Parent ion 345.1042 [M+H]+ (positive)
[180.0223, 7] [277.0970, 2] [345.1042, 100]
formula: C18H14F2N2O3
rdbe: 12
groups: amide, methoxy, benzene ring, pyridine
smiles: c1(OC(F)F)cccc(NC(=O)c2ccnc3ccc(OC)cc23)c1
instrument: Orbitrap ID-X
collision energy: NCE 20%
